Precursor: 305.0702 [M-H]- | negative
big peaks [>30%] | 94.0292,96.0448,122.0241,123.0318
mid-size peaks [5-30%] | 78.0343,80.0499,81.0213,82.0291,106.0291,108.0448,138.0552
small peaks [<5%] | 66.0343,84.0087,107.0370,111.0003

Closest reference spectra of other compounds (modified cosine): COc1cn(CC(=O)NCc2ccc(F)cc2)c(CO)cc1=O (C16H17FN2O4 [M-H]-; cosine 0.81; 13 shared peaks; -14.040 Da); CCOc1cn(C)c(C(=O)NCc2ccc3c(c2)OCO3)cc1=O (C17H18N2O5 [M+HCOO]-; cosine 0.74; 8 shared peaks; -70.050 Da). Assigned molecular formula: C15H15ClN2O3. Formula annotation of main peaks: 122.0241 C6H4NO2-, 96.0448 C5H6NO-, 94.0292 C5H4NO-. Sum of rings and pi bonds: 9. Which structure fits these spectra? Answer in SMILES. COc1cn(C)c(C(=O)NCc2ccc(Cl)cc2)cc1=O. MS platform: Orbitrap ID-X. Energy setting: NCE 60%.
